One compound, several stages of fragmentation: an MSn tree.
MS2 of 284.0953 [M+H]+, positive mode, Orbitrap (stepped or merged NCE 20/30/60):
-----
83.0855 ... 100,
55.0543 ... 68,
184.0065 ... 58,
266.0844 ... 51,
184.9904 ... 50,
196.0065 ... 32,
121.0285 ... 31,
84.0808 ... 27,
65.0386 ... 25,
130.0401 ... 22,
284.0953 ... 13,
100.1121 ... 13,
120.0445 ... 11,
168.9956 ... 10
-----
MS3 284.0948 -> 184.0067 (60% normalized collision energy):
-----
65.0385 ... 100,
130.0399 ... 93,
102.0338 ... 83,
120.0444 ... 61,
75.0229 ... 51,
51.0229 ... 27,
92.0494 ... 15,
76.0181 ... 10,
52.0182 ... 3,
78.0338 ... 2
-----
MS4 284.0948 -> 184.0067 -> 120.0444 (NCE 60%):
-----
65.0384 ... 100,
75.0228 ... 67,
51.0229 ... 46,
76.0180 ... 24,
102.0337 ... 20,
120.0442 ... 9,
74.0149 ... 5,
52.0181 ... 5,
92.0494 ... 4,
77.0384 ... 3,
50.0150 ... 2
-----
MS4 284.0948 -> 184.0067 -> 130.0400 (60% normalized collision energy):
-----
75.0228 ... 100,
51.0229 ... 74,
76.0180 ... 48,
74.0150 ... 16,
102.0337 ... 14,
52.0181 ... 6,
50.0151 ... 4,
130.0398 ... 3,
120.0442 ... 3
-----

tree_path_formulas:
C13H18NO4S+ -(C6H12O)-> C7H6NO3S+
FORMULA	C13H17NO4S
NAME	2-[(2-methylpiperidin-1-yl)sulfonyl]benzoic acid
SMILES	CC1CCCCN1S(=O)(=O)c1ccccc1C(=O)O
